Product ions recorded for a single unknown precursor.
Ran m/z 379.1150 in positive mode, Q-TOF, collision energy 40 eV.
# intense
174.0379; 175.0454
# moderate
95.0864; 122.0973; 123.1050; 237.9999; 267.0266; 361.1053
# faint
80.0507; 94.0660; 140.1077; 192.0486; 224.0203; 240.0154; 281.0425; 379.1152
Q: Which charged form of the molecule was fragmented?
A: [M+H]+
Q: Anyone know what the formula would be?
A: C18H22N2O3S2
Q: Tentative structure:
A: Cc1csc(-c2cccc(S(=O)(=O)N3CC4CCCC(C3)C4O)c2)n1
